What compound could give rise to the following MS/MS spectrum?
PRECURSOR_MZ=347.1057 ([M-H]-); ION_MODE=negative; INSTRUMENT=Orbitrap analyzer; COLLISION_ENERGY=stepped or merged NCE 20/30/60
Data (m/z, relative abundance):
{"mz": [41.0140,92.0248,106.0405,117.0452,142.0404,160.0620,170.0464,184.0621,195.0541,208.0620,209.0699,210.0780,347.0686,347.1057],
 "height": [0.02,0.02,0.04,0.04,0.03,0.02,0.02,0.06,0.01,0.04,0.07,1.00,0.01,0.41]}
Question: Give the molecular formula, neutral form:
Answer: C18H13FN6O
Question: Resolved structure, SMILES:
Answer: Cc1c(C(=O)Nc2ccc(F)cc2)cnc2nc(-c3cccnc3)nn12
